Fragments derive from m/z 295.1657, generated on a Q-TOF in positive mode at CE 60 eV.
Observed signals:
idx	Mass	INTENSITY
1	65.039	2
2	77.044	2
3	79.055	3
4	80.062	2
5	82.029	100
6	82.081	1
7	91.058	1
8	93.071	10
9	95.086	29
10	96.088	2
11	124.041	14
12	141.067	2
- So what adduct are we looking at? [M+H]+
- Which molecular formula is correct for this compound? C15H22N2O4
- Top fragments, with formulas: 124.041 C6H6NO2+; 95.086 C7H11+; 82.029 C4H4NO+
- Index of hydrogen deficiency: 6
- Connectivity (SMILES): COC(=O)C1(CNC(=O)c2c(C)noc2C)CCCCC1
